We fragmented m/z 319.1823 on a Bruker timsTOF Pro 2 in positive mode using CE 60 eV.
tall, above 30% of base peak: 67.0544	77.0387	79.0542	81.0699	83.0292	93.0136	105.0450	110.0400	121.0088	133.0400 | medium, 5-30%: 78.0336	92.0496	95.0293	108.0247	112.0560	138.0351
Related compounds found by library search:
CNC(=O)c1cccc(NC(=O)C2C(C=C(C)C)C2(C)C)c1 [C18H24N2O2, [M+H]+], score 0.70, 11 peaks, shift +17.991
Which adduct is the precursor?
[M+H]+
Possible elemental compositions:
C10H25ClF2N6O (+1.2 ppm), C18H23FN2O2 (+2.1 ppm), C13H26N4O3S (+7.7 ppm), C16H22F4N2 (+9.8 ppm); 24 CHNOPSFCl formulas within 10 ppm
Molecular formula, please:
C18H23FN2O2
Which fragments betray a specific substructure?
77.0387 = phenyl
Please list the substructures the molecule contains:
amide, benzene ring, aryl fluoride
Assigned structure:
NC(=O)c1cc(NC(=O)CC(C2CCC2)C2CCC2)ccc1F
Structure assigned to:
5-(3,3-dicyclobutylpropanamido)-2-fluorobenzamide
